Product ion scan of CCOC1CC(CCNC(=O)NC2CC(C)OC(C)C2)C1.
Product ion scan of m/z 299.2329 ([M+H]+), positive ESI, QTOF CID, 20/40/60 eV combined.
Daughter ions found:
- >30%: 299.234 253.192 144.139 130.123 113.096 98.097 69.070
- 5-30%: 170.118 141.103 124.076 81.070 79.054
